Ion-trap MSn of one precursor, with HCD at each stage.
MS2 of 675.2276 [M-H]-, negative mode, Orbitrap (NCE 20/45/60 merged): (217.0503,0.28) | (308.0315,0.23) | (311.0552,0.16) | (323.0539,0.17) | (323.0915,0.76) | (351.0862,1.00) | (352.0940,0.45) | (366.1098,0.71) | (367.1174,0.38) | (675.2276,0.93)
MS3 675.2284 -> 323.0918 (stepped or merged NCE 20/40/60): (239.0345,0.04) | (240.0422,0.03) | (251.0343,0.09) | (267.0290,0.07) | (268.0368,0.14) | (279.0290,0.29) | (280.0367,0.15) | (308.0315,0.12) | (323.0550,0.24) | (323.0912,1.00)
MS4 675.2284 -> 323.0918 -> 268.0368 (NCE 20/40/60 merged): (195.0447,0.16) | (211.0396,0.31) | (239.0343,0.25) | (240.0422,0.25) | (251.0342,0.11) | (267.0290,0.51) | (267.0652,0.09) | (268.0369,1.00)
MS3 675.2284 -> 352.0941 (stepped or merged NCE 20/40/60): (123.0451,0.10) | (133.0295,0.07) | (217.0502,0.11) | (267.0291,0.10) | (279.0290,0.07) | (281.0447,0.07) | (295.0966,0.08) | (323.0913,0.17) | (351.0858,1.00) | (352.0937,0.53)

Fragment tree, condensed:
C33H39O15- -(C14H24O10)-> C19H15O5- -(C4H7)-> C15H8O5-
C33H39O15- -(C13H23O9)-> C20H16O6-
Formula	C33H40O15
Class	Flavonoid glycosides
Np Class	Shikimates and Phenylpropanoids > Flavonoids > Flavonols
Smiles	c12oc(-c3ccc(OC)cc3)c(OC3OC(C)C(O)C(O)C3OC3OC(CO)C(O)C(O)C3O)c(=O)c1c(O)cc(O)c2CC=C(C)C
Name	Sagittatoside A
